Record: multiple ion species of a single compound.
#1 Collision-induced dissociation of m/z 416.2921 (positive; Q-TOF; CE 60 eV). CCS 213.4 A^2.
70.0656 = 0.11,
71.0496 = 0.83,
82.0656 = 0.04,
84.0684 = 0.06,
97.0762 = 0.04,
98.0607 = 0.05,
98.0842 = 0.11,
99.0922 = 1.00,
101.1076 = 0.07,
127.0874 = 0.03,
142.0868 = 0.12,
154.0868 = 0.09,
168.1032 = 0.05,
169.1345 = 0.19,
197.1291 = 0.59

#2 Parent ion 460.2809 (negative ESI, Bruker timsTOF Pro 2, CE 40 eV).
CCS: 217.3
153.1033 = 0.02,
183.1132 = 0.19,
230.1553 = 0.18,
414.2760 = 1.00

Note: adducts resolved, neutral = 415.2848 from 416.2921 as [M+H]+, 415.2827 from 460.2809 as [M+HCOO]-.
Q: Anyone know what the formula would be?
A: C24H37N3O3
Q: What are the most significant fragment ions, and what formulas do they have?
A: from the [M+HCOO]- precursor, 414.2760 C24H36N3O3-, 230.1553 C15H20NO-, 183.1132 C9H15N2O2-
Q: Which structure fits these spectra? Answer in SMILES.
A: CC(C)c1cccc(C(C)C)c1NC(=O)CCN1CCN(C(=O)C2CCCO2)CC1
